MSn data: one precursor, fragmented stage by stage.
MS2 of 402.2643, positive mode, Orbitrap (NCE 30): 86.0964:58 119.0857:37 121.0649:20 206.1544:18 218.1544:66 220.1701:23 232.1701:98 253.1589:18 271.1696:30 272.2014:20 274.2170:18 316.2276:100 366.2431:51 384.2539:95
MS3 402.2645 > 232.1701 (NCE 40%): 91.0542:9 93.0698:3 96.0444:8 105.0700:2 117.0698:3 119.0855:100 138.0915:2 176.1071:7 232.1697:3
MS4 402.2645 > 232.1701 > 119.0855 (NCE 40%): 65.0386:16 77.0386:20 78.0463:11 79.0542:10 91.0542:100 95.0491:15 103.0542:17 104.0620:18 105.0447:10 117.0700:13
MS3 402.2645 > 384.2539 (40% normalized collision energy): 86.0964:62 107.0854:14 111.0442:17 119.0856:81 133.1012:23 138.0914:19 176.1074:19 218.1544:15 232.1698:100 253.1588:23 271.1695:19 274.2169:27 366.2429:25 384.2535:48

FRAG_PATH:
C24H36NO4+ -(H2O)-> C24H34NO3+
ADDUCT: [M+H]+
FORMULA: C24H35NO4
CLASS: Isoindolines
SMILES: CC1=CC2C=C(C)C(C)C3C(CC(C)C)NC(=O)C23OC(=O)C=CCC(O)CC1
